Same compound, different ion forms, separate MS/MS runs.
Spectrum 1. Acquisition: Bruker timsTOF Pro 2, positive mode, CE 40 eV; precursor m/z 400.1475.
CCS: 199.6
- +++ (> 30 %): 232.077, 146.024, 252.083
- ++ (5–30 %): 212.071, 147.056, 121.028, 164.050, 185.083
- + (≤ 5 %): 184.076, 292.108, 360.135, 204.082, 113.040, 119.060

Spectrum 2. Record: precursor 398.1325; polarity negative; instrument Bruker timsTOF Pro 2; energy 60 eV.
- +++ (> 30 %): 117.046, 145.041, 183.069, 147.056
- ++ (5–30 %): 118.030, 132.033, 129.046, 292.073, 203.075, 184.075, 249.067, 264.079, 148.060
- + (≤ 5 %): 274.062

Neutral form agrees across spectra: 399.1402 from 400.1475 as [M+H]+; 399.1398 from 398.1325 as [M-H]-.
FORMULA: C21H19F2N3O3
FRAGMENTS: from the [M+H]+ precursor, 252.083 C13H12F2NO2+, 232.077 C13H11FNO2+, 212.071 C13H10NO2+, 147.056 C8H7N2O+, 146.024 C8H4NO2+
SMILES: CC(F)(F)C1(C(=O)Nc2ccc(C(=O)N3CC(=O)Nc4ccccc43)cc2)CC1
